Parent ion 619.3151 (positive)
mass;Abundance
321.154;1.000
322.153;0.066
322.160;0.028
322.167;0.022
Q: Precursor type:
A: [2M+Na]+
Q: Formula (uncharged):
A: C13H22N4O4
Q: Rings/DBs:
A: 5
Q: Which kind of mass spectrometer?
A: Bruker timsTOF Pro 2
Q: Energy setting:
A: 20 eV
Q: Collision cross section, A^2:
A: 250.1
